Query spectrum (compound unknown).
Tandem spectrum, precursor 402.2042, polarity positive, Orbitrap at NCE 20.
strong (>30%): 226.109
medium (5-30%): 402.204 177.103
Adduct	[M+H]+
Formula	C22H23N7O
Smiles	Cc1ccc(-c2nn(C(C)(C)CNC(=O)c3ccncc3)c3ncnc(N)c23)cc1
